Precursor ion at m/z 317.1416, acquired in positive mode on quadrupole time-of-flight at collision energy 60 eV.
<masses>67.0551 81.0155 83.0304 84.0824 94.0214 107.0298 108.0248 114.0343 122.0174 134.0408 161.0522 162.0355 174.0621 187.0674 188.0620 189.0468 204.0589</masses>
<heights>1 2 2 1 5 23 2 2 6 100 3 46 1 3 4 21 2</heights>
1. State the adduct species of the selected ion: [M+H]+
2. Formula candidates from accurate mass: C16H17FN4O2 (+2.4 ppm), C11H26ClN2O4P (+7.8 ppm), C11H15F3N8 (-9.0 ppm); 47 CHNOPSFCl formulas within 10 ppm
3. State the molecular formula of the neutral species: C16H17FN4O2
4. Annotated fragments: 162.0355 C9H5FNO+, 134.0408 C8H5FN+, 107.0298 C7H4F+
5. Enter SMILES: CC1NC(=O)CCC1NC(=O)c1cc(F)ccc1-n1ccnc1
